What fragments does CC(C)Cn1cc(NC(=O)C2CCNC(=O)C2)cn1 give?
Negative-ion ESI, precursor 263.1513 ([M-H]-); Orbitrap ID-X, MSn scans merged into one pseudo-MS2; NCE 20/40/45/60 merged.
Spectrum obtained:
|peak_mz|Rel. Int.|ion|
|---:|---:|---:|
|41.998|560|CNO-|
|78.035|24|C5H4N-|
|96.045|42|C5H6NO-|
|105.022|25|C6H3NO-|
|108.020|81|C4H2N3O-|
|124.040|324|C6H6NO2-|
|126.036|229||
|152.015|36||
|219.100|66|C11H13N3O2-|
|263.151|999|C13H19N4O2-|
